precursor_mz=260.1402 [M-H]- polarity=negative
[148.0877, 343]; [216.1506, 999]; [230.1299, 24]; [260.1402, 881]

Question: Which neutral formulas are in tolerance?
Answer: C14H19N3O2 (-1.0 ppm), C7H16FN9O (+4.9 ppm), C12H24NO3P (-7.3 ppm), C10H15N9 (+9.3 ppm); 10 CHNOPSFCl formulas within 10 ppm
Question: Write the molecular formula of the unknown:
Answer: C14H19N3O2
Question: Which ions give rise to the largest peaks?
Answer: 216.1506 C13H18N3-, 148.0877 C8H10N3-
Question: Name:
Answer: 1-(2-cyclopropyl-6-methylpyrimidin-4-yl)-3-methylpyrrolidine-3-carboxylic acid
Question: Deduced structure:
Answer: Cc1cc(N2CCC(C)(C(=O)O)C2)nc(C2CC2)n1
Question: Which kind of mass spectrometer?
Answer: Bruker timsTOF Pro 2
Question: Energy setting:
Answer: 20/40/60 eV combined
Question: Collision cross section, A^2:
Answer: 185.3
